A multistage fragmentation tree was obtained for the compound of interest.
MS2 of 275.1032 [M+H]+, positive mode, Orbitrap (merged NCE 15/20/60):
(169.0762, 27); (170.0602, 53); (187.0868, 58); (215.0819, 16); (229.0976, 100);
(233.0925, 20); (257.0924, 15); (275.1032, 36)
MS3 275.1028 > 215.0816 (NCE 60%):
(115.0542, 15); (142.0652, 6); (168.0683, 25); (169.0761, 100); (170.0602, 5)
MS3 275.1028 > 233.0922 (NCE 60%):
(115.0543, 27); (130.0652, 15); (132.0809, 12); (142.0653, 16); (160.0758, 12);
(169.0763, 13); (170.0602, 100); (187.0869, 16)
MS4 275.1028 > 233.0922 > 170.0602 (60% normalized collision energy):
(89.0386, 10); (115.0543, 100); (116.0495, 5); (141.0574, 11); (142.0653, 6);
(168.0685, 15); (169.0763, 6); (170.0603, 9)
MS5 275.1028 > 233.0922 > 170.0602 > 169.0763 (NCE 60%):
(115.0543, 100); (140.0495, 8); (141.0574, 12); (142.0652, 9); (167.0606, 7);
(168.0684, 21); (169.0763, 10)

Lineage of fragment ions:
C14H15N2O4+ -(C2H4O2)-> C12H11N2O2+
C14H15N2O4+ -(C2H2O)-> C12H13N2O3+ -(CH5NO2)-> C11H8NO+
1. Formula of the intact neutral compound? C14H14N2O4
2. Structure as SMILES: CC(=O)NC(Cc1c[nH]c2ccccc(=O)c12)C(=O)O
